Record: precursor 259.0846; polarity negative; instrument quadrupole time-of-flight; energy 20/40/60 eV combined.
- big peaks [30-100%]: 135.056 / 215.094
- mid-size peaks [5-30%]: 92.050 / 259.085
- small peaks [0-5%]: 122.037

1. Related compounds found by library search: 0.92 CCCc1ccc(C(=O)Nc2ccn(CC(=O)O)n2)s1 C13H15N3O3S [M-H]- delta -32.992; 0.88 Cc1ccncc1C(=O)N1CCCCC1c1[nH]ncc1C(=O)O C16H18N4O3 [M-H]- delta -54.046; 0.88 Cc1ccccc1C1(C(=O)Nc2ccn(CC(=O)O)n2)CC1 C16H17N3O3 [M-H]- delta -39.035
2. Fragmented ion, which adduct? [M-H]-
3. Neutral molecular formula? C12H12N4O3
4. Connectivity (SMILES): Cc1cccc(C(=O)Nc2ccn(CC(=O)O)n2)n1
5. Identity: 2-[3-(6-methylpyridine-2-amido)-1H-pyrazol-1-yl]acetic acid
